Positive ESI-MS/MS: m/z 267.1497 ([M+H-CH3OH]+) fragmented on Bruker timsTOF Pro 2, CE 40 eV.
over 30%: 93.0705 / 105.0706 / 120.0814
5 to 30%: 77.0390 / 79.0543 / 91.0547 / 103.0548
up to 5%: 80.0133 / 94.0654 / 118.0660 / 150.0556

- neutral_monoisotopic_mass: 298.1681
- m/z 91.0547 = C7H7+
- Seeing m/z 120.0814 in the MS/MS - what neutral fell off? C9H9NO
- Any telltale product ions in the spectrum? 91.0547 = benzyl/tropylium; 77.0390 = phenyl
- Which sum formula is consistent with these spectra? C18H22N2O2
- Annotation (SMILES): c1c(C)cccc1CNC(=O)NCc1ccccc1COC
- Compound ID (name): 3-{[2-(methoxymethyl)phenyl]methyl}-1-[(3-methylphenyl)methyl]urea
